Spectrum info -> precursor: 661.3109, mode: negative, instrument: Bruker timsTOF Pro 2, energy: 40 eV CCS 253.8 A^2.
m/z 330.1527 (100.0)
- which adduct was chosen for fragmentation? [2M-H]-
- Neutral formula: C16H23F2NO4
